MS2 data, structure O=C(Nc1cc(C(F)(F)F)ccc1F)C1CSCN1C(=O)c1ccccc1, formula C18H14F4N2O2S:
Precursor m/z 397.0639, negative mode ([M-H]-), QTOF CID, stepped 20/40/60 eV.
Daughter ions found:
84.9761: 3; 98.0039: 4; 119.0498: 2; 137.0067: 3; 146.0047: 14; 146.0605: 2; 160.0396: 3; 164.0175: 4; 166.0110: 27; 178.0289: 7; 186.0174: 87; 210.0169: 5; 244.0053: 17; 264.0104: 3; 331.0703: 100; 397.0640: 39
